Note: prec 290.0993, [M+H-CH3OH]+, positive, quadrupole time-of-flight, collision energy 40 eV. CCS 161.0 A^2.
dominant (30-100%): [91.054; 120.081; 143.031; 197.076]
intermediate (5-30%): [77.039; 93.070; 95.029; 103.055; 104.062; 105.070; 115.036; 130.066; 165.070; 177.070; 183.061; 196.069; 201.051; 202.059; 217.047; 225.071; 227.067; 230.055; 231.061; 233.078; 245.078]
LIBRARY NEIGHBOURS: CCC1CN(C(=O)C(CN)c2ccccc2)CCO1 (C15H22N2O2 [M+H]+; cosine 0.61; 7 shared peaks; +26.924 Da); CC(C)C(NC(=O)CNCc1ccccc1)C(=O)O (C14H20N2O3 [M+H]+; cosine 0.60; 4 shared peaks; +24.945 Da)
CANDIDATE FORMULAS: C17H17F2NO3 (+1.8 ppm), C13H16FN7S (+3.3 ppm), C11H20ClN5O4 (-6.7 ppm), C15H16F5NO (+9.4 ppm); 46 CHNOPSFCl formulas within 10 ppm
FORMULA: C17H17F2NO3
PRECURSOR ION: C16H14F2NO2+
FRAGMENTS: 143.031 C7H5F2O+, 120.081 C8H10N+, 115.036 C6H5F2+, 103.055 C8H7+, 91.054 C7H7+
RDBE: 9
SMILES: COCc1cccc(CNC(=O)COc2cc(F)cc(F)c2)c1
